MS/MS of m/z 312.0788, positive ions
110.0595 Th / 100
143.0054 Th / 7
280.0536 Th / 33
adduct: [M+H]+
candidate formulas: C10H16Cl2FN5O (-0.2 ppm), C13H11F2N3O4 (-0.8 ppm), C11H14ClN7S (-1.5 ppm), C15H15ClFNO3 (-3.0 ppm), C7H17Cl2F2N5O2 (-3.9 ppm); 27 CHNOPSFCl formulas within 5 ppm
formula: C15H15ClFNO3
fragments: 280.0536 C14H12ClFNO2+; 143.0054 C7H5ClF+; 110.0595 C6H8NO+
smiles: COC(CNC(=O)Cc1c(F)cccc1Cl)c1ccco1
instrument: Orbitrap ID-X
collision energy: NCE 20
